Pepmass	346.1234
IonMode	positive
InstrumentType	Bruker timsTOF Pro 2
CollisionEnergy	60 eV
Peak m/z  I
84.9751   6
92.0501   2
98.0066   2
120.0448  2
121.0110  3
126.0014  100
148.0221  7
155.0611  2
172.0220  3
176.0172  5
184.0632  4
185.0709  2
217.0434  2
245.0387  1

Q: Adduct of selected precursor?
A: [M+H]+
Q: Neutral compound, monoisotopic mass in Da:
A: 345.1147
Q: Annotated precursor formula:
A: C17H20N3O3S+
Q: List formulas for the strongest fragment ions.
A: 184.0632 C11H8N2O+; 126.0014 C5H4NOS+
Q: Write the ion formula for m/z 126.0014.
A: C5H4NOS+
Q: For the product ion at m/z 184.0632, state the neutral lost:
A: C6H12NO2S
Q: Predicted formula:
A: C17H19N3O3S
Q: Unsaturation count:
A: 10
Q: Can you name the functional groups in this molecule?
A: amide, alcohol, benzene ring, piperidine
Q: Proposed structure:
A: OC1CCCN(C(=O)c2cccc(NC(=O)c3csnc3C)c2)C1
Q: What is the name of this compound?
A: N-[3-(3-hydroxypiperidine-1-carbonyl)phenyl]-3-methyl-1,2-thiazole-4-carboxamide
